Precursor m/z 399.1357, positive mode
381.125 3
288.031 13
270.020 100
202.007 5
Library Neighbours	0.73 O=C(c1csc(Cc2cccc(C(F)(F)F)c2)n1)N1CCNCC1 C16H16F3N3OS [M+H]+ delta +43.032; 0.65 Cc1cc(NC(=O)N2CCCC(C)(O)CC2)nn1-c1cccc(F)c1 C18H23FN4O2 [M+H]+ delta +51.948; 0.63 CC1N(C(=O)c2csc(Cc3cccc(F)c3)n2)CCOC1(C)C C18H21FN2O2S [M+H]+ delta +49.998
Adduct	[M+H]+
Formula	C19H21F3N2O2S
Fragments	270.020 C12H7F3NOS+
Groups	amide, alcohol, benzene ring, pyrrolidine, thiazole, trifluoromethyl
Smiles	CC(C)(O)C1CCN(C(=O)c2csc(Cc3cccc(C(F)(F)F)c3)n2)C1
Instrument	Bruker timsTOF Pro 2
Collision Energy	40 eV
Ccs	195.4
